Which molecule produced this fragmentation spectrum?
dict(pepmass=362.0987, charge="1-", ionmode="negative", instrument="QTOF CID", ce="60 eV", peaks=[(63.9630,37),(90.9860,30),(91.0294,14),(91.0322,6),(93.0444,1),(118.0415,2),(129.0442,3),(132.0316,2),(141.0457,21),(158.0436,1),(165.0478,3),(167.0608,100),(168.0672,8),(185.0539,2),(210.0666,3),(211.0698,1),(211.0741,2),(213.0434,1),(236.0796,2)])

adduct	[M-H]-
formula	C17H18FN3O3S
groups	amide; aniline nitrogen; benzene ring; pyridine; aryl fluoride
smiles	CC1CN(C(=O)c2cccnc2Nc2ccccc2F)CCS1(=O)=O
